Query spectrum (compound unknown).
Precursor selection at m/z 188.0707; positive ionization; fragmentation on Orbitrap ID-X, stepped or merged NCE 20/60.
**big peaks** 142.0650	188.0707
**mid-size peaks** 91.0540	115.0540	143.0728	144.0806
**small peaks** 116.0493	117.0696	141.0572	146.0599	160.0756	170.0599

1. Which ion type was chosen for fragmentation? [M+H]+
2. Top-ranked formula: C11H9NO2
3. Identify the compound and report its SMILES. Cc1cc2cccc(C(=O)O)c2cn1
